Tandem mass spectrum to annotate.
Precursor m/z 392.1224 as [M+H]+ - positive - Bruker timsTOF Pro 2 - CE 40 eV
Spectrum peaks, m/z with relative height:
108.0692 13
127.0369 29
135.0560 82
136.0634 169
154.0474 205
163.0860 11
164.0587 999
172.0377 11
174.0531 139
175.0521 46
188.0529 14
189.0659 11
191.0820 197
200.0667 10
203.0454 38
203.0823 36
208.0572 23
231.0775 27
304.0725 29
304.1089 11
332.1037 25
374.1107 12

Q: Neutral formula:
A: C19H16F3N3O3
Q: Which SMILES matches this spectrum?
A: O=C1COc2cc(NC3CCN(c4ccccc4C(F)(F)F)C3=O)ccc2N1
Q: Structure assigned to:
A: 7-({2-oxo-1-[2-(trifluoromethyl)phenyl]pyrrolidin-3-yl}amino)-3,4-dihydro-2H-1,4-benzoxazin-3-one
